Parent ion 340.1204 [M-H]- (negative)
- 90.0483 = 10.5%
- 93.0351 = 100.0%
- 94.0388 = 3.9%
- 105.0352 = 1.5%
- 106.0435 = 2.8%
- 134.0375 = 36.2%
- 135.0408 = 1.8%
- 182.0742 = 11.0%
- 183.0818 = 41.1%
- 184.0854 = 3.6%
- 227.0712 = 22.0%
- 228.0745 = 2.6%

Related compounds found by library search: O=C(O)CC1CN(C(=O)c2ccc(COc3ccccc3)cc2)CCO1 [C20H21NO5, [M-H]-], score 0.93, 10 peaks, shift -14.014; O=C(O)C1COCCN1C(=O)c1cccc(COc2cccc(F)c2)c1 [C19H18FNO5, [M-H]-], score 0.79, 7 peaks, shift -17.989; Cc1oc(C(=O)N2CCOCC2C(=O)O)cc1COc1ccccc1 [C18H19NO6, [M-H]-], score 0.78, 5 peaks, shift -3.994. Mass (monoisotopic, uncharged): 341.1263. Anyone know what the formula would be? C19H19NO5. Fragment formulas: 183.0818 C13H11O-, 182.0742 C13H10O-, 134.0375 C8H6O2-, 93.0351 C6H5O-, 90.0483 C7H6-. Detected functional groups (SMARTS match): carboxylic acid; amide; benzene ring; morpholine. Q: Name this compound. 4-[4-(phenoxymethyl)benzoyl]morpholine-3-carboxylic acid. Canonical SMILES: O=C(O)C1COCCN1C(=O)c1ccc(COc2ccccc2)cc1. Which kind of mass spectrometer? Bruker timsTOF Pro 2. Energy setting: 40 eV. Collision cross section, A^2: 187.8.
